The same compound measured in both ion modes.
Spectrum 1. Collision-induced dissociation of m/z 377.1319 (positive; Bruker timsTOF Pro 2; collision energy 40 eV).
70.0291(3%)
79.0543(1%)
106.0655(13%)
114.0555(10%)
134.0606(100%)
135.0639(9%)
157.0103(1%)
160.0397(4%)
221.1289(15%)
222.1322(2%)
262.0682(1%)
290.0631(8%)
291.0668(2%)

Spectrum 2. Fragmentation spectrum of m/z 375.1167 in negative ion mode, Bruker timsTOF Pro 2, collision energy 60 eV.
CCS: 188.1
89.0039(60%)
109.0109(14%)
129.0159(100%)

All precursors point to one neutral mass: 376.1246 from 377.1319 as [M+H]+, 376.1240 from 375.1167 as [M-H]-.
{"formula": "C19H18F2N2O4", "fragments": "from the [M-H]- precursor, 129.0159 C6H3F2O-", "smiles": "Cc1c(NC(=O)c2c(O)cc(F)cc2F)cccc1C(=O)N1CCOCC1"}
